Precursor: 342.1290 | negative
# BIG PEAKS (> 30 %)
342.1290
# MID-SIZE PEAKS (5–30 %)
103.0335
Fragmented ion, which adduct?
[M-H]-
Formula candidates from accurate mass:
C16H15F2N7 (+1.7 ppm), C18H21N3O2S (+2.4 ppm), C10H17N9O5 (+2.9 ppm), C14H21N3O7 (-4.9 ppm); 30 CHNOPSFCl formulas within 5 ppm
Which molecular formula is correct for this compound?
C18H21N3O2S
Identify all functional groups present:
amide; pyridine; thiophene
Elucidated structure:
CN(C)C(=O)c1cc2c(s1)CCC(C(=O)NCc1ccncc1)C2
Compound:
N2,N2-DIMETHYL-N5-[(PYRIDIN-4-YL)METHYL]-4,5,6,7-TETRAHYDRO-1-BENZOTHIOPHENE-2,5-DICARBOXAMIDE
MS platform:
Orbitrap ID-X
Which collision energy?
NCE 20
